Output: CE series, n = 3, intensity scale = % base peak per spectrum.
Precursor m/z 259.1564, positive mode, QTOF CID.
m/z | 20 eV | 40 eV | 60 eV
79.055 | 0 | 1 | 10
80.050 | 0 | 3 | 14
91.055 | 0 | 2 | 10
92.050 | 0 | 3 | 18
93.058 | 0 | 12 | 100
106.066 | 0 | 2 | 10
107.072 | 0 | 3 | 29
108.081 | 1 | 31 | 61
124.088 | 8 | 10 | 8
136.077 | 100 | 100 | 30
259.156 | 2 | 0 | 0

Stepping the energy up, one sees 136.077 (C8H10NO+) lose its lead to 93.058 (C6H7N+).
- Ionized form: [M+H]+
- Elemental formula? C14H18N4O
- Candidate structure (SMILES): Cc1cc(C)c(CNc2ncc(C)c(C)n2)c(=O)[nH]1
